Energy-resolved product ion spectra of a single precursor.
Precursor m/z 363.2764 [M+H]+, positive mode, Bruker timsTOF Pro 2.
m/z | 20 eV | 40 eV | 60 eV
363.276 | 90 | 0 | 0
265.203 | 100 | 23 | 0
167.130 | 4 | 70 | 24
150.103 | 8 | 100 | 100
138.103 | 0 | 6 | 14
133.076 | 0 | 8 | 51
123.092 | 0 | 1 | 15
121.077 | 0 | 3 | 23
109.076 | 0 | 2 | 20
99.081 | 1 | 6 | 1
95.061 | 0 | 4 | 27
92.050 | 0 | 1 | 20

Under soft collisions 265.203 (C14H25N4O+) leads; under hard collisions 150.103 (C8H12N3+) leads.
{"fragments": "265.203 C14H25N4O+, 167.130 C8H15N4+, 150.103 C8H12N3+, 138.103 C7H12N3+, 133.076 C8H9N2+, 123.092 C7H11N2+, 121.077 C7H9N2+, 109.076 C6H9N2+", "formula": "C20H34N4O2", "smiles": "N1(C(=O)CC(C)(C)C)CC(NC(=O)CC(C)(C)C)C(c2cnn(C)c2)C1", "name": "rac-N-[(3R,4S)-1-(3,3-dimethylbutanoyl)-4-(1-methyl-1H-pyrazol-4-yl)pyrrolidin-3-yl]-3,3-dimethylbutanamide"}
